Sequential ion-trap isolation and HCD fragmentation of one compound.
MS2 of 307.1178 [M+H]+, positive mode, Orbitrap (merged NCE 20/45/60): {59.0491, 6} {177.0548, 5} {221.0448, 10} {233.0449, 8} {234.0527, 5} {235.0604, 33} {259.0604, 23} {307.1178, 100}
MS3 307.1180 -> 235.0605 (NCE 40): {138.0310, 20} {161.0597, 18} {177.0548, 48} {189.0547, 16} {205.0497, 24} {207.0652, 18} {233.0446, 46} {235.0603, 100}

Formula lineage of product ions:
C16H19O6+ -(C4H8O)-> C12H11O5+
1. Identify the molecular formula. C16H18O6
2. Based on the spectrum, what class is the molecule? Organoheterocyclic compounds > Benzopyrans > 1-benzopyrans
3. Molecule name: Cimifugin
4. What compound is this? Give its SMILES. COc1c2c(cc3oc(CO)cc(=O)c13)OC(C(C)(C)O)C2
5. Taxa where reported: Saposhnikovia divaricata, Ostericum grosseserratum, Actaea elata, among others
